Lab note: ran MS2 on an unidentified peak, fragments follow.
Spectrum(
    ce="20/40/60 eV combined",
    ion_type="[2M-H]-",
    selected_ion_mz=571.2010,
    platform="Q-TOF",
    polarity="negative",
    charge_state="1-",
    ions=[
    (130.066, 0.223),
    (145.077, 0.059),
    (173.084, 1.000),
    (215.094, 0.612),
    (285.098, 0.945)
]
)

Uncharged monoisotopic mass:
286.1041
Proposed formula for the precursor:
C24H25F6N8O2-
Determine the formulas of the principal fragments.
215.094 C11H11N4O-
Which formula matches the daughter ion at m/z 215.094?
C11H11N4O-
Which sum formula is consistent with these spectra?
C12H13F3N4O
Rings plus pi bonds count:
7
Which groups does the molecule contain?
alcohol, benzene ring, trifluoromethyl
Any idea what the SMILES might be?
Cc1ccc(Cc2nnn(CC(O)C(F)(F)F)n2)cc1
